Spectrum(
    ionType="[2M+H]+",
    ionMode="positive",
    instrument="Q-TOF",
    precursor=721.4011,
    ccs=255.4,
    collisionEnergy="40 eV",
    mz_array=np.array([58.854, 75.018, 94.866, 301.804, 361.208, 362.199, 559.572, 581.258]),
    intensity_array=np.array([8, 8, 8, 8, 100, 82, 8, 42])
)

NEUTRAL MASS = 360.1962
FORMULA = C19H25FN4O2
SMILES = O=C(NC1CC(c2ccccc2F)C1)N1CCC(N2CCNC2=O)CC1
NAME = 4-(2-oxoimidazolidin-1-yl)-N-[(1r,3r)-3-(2-fluorophenyl)cyclobutyl]piperidine-1-carboxamide
